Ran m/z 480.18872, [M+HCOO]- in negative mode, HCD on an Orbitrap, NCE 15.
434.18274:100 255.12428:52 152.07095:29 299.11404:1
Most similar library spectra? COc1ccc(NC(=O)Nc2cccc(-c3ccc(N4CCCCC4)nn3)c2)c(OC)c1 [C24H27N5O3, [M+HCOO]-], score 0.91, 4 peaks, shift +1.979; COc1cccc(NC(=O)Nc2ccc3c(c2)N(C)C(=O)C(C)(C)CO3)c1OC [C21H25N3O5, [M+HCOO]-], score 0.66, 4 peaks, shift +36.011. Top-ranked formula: C23H25N5O4. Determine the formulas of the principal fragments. 434.18274 C23H24N5O4-; 152.07095 C8H10NO2-. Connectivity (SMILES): COc1cc(NC(=O)Nc2cccc(-c3ccc(N4CCOCC4)nn3)c2)cc(OC)c1. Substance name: 3-(3,5-DIMETHOXYPHENYL)-1-{3-[6-(MORPHOLIN-4-YL)PYRIDAZIN-3-YL]PHENYL}UREA.
